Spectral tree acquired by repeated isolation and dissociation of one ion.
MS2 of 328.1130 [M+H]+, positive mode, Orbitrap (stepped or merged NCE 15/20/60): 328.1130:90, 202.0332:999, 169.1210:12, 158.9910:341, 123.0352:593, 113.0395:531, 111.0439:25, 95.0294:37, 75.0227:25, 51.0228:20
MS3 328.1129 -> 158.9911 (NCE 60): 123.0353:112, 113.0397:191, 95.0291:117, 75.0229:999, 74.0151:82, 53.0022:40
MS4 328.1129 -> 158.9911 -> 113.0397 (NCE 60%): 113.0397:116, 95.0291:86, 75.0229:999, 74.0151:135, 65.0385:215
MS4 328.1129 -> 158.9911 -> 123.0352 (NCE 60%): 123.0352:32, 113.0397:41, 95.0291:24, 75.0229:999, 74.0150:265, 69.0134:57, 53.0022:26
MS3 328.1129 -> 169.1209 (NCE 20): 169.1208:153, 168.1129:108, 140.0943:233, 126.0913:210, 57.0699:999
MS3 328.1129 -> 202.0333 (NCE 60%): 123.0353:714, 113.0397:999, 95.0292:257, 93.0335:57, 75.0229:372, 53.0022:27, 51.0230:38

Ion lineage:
C14H19FN3O3S+ -(C8H15N3O)-> C6H4FO2S+
C14H19FN3O3S+ -(C6H4FO2S)-> C8H15N3O+
C14H19FN3O3S+ -(C6H10N2O)-> C8H9FNO2S+
FORMULA: C14H18FN3O3S
SMILES: c1(S(=O)(=O)N(C)Cc2noc(C(C)(C)C)n2)ccc(F)cc1
